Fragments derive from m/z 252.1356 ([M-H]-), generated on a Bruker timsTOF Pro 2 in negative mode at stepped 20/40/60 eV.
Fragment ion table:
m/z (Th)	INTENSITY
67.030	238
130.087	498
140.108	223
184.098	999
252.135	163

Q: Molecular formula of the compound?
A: C12H19N3O3
Q: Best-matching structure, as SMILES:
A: CCC(C)C(NC(=O)CCn1ccnc1)C(=O)O
